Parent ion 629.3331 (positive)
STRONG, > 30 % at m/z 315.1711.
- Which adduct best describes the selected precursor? [2M+H]+
- Best-fit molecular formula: C18H22N2O3
- Formula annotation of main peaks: 315.1711 C18H23N2O3+
- Elucidated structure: O=C1NCCOc2ccc(C(=O)N3CCC3C3CCCC3)cc21
- Name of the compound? 7-(2-cyclopentylazetidine-1-carbonyl)-2,3,4,5-tetrahydro-1,4-benzoxazepin-5-one
- Which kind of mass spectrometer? Bruker timsTOF Pro 2
- Collision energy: 20 eV
- CCS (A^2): 245.5
